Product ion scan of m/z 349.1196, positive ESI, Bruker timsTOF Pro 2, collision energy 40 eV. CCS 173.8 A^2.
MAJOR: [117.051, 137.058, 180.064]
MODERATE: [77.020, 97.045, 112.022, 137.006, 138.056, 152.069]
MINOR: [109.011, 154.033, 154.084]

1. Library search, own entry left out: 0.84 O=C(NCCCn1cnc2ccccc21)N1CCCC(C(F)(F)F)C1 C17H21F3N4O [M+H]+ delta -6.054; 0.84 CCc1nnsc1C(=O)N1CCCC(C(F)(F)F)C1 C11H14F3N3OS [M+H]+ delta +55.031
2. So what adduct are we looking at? [M+H]+
3. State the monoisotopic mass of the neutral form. 348.1119
4. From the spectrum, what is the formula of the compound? C15H19F3N2O2S
5. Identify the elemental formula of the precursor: C15H20F3N2O2S+
6. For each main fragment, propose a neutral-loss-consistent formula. 180.064 C7H9F3NO+; 137.058 C6H8F3+; 117.051 C6H7F2+
7. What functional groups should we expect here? amide; piperidine; thiophene; trifluoromethyl
8. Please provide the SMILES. CC(=O)NC(CC(=O)N1CCCC(C(F)(F)F)C1)c1cccs1
